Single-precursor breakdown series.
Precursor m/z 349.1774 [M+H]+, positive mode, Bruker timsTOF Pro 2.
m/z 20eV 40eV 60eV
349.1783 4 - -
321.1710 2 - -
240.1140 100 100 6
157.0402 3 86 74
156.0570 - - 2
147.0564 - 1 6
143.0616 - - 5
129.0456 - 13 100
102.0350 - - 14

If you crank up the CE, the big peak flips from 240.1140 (C14H14N3O+) to 129.0456 (C8H5N2+).
Fragments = 240.1140 C14H14N3O+; 157.0402 C9H5N2O+; 129.0456 C8H5N2+
Formula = C19H20N6O
Smiles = O=C(c1cccc2nccnc12)N1CCCC1Cn1cc(C2CC2)nn1
